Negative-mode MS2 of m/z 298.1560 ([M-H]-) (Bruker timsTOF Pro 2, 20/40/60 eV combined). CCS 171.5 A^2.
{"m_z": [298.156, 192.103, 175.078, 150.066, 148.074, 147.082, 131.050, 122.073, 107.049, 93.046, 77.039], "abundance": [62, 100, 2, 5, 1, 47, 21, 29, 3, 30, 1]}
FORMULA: C17H21N3O2
SMILES: CC(O)(CCc1ccccc1)C(=O)N1CCc2[nH]ncc2C1
